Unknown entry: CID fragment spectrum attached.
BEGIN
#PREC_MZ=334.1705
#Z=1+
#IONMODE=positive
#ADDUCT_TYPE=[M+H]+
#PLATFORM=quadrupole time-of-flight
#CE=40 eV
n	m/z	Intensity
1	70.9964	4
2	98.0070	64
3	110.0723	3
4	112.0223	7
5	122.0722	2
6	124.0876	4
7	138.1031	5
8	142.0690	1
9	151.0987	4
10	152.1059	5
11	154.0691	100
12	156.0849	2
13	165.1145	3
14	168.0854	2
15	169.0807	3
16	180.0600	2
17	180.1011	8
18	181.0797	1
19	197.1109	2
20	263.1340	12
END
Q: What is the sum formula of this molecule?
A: C16H23N5OS
Q: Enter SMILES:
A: Cn1cc(N2CCN(Cc3csc(C(C)(C)C)n3)CC2=O)cn1
Q: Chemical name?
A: 4-[(2-tert-butyl-1,3-thiazol-4-yl)methyl]-1-(1-methyl-1H-pyrazol-4-yl)piperazin-2-one
